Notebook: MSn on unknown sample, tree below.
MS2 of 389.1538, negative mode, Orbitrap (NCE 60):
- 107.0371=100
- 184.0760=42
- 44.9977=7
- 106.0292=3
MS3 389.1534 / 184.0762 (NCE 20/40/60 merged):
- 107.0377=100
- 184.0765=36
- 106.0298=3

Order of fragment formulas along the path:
C20H25N2O4S-, minus C8H15NO3S gives C12H10NO-
Adduct: [M+HCOO]-
Formula: C19H24N2O2S
Smiles: CC(C)OCCCNC(=S)Nc1ccc(Oc2ccccc2)cc1
